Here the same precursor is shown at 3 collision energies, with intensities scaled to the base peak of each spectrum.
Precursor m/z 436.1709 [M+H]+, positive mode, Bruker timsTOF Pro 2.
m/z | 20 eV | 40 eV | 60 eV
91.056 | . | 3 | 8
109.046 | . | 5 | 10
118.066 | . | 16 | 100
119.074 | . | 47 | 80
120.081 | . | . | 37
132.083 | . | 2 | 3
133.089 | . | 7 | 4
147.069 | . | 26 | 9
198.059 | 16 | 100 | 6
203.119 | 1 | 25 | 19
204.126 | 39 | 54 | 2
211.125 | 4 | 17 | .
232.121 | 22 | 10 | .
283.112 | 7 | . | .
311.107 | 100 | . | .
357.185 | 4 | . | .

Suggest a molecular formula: C21H26FN3O4S. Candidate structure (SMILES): CCN(CC(=O)NCc1ccc(F)cc1)C(=O)CN(c1ccccc1C)S(C)(=O)=O.
